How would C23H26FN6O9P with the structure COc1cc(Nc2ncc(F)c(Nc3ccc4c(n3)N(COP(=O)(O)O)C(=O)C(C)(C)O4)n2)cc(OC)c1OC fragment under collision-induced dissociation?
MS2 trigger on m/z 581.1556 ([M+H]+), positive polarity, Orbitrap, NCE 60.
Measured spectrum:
453.1337:50 435.1247:41 433.1281:100 425.1374:44 415.1178:67 405.1320:60 364.0937:26 347.0892:45 310.0944:52 240.0890:69 196.0975:37 69.0333:38[C4H5O+]
